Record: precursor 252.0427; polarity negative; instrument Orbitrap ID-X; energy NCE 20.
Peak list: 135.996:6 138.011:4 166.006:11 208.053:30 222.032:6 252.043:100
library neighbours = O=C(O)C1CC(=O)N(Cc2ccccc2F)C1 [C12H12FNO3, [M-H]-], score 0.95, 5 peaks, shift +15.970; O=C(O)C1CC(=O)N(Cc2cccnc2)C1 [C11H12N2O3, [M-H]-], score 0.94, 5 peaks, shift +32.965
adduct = [M-H]-
candidate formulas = C10H14ClF2NS (-1.5 ppm), C11H12NO4P (-1.7 ppm), C6H13ClN5O2P (+1.7 ppm), C12H12ClNO3 (-2.3 ppm); 13 CHNOPSFCl formulas within 5 ppm
formula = C12H12ClNO3
smiles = O=C(O)C1CC(=O)N(Cc2ccc(Cl)cc2)C1
